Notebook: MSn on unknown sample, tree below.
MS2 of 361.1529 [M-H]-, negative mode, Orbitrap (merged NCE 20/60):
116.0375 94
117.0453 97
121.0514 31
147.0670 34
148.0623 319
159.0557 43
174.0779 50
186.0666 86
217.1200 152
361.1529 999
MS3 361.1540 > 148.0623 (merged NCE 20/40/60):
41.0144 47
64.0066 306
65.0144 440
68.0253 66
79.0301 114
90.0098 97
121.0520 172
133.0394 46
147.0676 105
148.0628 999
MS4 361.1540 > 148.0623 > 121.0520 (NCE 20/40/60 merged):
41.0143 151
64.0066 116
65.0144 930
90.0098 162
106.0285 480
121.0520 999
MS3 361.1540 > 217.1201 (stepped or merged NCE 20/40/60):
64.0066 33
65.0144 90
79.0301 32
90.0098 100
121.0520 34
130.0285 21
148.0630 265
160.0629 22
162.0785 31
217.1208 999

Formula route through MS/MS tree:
C18H17N8O- -(C12H11N3O)-> C6H6N5- -(CHN)-> C5H5N4-
C18H17N8O- -(C8H4N2O)-> C10H13N6-
Suggest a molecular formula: C18H18N8O. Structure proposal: Cn1ncc2c(N3CCN(C(=O)c4ccc5nc[nH]c5c4)CC3)ncnc21.
